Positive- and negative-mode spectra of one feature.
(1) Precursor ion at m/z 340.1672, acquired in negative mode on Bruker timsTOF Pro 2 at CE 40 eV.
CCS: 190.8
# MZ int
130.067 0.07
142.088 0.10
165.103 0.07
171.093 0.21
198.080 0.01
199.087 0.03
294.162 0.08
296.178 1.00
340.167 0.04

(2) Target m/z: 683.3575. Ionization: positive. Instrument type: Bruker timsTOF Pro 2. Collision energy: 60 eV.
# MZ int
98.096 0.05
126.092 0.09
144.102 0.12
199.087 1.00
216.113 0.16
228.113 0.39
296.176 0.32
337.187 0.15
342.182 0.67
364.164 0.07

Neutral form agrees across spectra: 341.1745 from 340.1672 as [M-H]-, 341.1751 from 683.3575 as [2M+H]+.
Neutral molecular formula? C19H23N3O3
Assigned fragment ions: from the [2M+H]+ precursor, 342.182 C19H24N3O3+; 296.176 C18H22N3O+; 228.113 C13H14N3O+; 216.113 C12H14N3O+; 199.087 C12H11N2O+
In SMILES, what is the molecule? Cc1ccc(-c2cc(C(=O)N3CCC(C)(C(=O)O)CC3)n[nH]2)c(C)c1
